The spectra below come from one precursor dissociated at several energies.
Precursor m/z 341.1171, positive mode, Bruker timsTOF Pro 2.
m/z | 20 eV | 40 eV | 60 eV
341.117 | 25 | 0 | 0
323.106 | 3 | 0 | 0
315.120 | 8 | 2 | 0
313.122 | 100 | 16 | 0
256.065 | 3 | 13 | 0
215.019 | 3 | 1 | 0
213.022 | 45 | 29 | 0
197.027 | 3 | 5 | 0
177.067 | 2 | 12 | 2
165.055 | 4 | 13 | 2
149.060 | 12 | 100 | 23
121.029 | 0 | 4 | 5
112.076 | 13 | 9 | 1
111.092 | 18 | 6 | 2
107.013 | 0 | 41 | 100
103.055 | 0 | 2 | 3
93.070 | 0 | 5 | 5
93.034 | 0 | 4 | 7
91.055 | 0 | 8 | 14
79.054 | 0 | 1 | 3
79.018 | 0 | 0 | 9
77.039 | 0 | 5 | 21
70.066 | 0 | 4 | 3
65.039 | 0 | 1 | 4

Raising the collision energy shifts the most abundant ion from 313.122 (C14H21N2O4S+) to 107.013 (C6H3O2+).
- What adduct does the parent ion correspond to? [M+H]+
- Write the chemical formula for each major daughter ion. 313.122 C14H21N2O4S+, 256.065 C11H14NO4S+, 213.022 C9H9O4S+, 149.060 C9H9O2+, 112.076 C6H10NO+, 111.092 C6H11N2+, 107.013 C6H3O2+, 91.055 C7H7+
- Which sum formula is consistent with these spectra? C15H20N2O5S
- Exam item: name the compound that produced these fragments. 4-(3,4-dihydro-2H-1,5-benzodioxepine-7-sulfonyl)-3,3-dimethylpiperazin-2-one
- Which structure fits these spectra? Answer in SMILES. CC1(C)C(=O)NCCN1S(=O)(=O)c1ccc2c(c1)OCCCO2
